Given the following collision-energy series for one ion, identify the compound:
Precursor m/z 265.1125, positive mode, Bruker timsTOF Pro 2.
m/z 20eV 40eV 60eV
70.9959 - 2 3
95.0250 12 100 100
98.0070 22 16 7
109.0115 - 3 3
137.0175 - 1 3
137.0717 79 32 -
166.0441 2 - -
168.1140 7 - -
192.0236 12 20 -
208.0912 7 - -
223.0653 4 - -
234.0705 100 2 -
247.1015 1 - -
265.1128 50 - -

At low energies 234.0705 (C11H12N3OS+) dominates the spectrum; 95.0250 (C4H3N2O+) does so at high energies.
- Name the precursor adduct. [M+H]+
- MolecularFormula: C12H16N4OS
- What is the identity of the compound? N-methyl-1-(propan-2-yl)-N-[(1,3-thiazol-4-yl)methyl]-1H-pyrazole-3-carboxamide
- In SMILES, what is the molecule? CC(C)n1ccc(C(=O)N(C)Cc2cscn2)n1
